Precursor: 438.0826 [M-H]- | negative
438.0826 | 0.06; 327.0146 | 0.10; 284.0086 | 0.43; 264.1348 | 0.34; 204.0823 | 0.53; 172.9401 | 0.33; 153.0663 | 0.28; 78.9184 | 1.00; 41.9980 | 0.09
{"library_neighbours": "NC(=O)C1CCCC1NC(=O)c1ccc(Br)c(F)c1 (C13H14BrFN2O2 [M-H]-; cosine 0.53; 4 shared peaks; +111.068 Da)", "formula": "C19H23BrFN3O3", "fragments": "264.1348 C13H18N3O3-; 172.9401 C6H3BrF-; 78.9184 Br-", "smiles": "CC1CCNC(=O)C1NC(=O)C1CCCCN1C(=O)c1ccc(Br)c(F)c1", "instrument": "Orbitrap ID-X", "collision_energy": "NCE 30"}
